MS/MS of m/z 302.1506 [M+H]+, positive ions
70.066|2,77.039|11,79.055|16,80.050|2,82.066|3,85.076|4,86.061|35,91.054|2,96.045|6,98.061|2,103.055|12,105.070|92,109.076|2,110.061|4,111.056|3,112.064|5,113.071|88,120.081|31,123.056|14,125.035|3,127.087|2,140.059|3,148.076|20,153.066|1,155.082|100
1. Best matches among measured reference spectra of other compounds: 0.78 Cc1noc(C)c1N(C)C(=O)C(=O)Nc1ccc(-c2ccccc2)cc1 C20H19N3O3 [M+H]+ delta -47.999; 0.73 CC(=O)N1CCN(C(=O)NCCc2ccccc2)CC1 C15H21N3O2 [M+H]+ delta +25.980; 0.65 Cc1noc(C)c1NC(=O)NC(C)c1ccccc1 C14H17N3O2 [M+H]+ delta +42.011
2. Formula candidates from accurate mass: C10H25Cl2N5O (-1.0 ppm), C16H19N3O3 (+2.3 ppm), C13H26ClF2NS (-3.1 ppm); 30 CHNOPSFCl formulas within 10 ppm
3. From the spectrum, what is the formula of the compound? C16H19N3O3
4. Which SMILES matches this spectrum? Cc1ccc(C)c(NC(=O)C(=O)N(C)c2c(C)noc2C)c1
5. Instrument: Bruker timsTOF Pro 2
6. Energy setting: 40 eV
7. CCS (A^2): 176.1
